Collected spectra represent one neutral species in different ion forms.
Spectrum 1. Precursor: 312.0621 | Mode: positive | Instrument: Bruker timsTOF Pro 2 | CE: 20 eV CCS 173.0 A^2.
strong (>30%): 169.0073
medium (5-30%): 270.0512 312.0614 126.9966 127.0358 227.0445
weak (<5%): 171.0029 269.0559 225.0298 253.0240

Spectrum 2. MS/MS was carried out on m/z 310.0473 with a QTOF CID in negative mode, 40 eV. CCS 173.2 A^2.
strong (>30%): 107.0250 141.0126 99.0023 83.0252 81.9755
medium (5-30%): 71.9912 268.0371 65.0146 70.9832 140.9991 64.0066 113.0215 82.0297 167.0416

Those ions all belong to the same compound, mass 311.0548 from 312.0621 as [M+H]+, 311.0546 from 310.0473 as [M-H]-.
{"formula": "C13H11F2N3O2S", "fragments": "from the [M-H]- precursor, 268.0371 C11H8F2N3OS-, 141.0126 C5H5N2OS-, 113.0215 C6H3F2-, 99.0023 C3H3N2S-, 81.9755 C3NS-", "smiles": "CC(=O)Nc1nc(C(=O)NCc2cc(F)cc(F)c2)cs1"}
